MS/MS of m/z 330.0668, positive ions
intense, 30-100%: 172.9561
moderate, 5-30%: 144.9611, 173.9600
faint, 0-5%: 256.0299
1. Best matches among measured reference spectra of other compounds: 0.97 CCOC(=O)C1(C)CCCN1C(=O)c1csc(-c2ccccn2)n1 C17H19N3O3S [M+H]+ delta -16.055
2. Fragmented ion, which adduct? [M+H]+
3. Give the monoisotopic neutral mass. 329.0585
4. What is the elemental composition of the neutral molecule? C15H17Cl2NO3
5. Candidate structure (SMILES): CCOC(=O)C1CCCN(C(=O)c2cc(Cl)cc(Cl)c2)C1
6. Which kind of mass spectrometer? Bruker timsTOF Pro 2
7. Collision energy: 40 eV
8. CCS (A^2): 173.8
